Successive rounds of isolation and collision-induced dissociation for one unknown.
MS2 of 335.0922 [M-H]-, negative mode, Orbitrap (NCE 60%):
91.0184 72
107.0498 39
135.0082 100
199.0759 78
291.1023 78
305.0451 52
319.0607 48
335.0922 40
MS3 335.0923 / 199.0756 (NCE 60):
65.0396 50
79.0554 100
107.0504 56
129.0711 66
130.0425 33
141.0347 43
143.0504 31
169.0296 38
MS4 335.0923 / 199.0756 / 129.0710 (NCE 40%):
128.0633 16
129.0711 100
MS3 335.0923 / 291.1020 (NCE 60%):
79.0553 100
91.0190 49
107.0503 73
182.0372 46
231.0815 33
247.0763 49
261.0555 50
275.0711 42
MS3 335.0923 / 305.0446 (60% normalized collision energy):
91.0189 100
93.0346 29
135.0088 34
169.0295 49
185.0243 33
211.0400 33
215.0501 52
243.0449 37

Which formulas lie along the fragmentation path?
C20H15O5-, minus CO2 gives C19H15O3-
C20H15O5-, minus C2H6 gives C18H9O5-
{"formula": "C20H16O5", "class": "Isoflavonoids", "np_class": "Shikimates and Phenylpropanoids > Isoflavonoids", "smiles": "CC1(C)C=Cc2c(ccc(-c3coc4cc(O)ccc4c3=O)c2O)O1", "name": "Glabrone", "main_family": "Fabaceae"}
